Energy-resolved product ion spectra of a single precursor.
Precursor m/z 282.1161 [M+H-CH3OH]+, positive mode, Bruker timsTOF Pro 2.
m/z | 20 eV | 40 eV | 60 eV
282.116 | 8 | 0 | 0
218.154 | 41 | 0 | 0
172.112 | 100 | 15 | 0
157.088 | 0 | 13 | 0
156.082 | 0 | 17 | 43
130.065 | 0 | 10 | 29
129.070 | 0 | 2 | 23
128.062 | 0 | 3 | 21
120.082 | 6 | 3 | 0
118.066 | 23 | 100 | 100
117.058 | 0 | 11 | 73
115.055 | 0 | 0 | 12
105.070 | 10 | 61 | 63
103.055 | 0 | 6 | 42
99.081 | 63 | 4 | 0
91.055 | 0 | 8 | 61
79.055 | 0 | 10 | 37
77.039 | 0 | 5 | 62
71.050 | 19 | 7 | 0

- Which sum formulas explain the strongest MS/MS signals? 115.055 C9H7+, 105.070 C8H9+, 103.055 C8H7+, 99.081 C6H11O+, 91.055 C7H7+, 79.055 C6H7+, 77.039 C6H5+, 71.050 C4H7O+
- Write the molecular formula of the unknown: C15H23NO4S
- Candidate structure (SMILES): CCOC1CC(NS(=O)(=O)Cc2ccccc2COC)C1
